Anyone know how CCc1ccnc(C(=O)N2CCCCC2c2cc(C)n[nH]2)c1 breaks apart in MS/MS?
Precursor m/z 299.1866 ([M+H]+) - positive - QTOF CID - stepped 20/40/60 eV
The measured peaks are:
big peaks [>30%]: 299.1872 [C17H23N4O+], 149.1079 [C9H13N2+], 106.0660 [C7H8N+], 281.1765 [C17H21N4+]. mid-size peaks [5-30%]: 95.0613 [C5H7N2+], 121.0770 [C7H9N2+], 77.0398 [C6H5+], 79.0554.
Collision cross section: 174.0
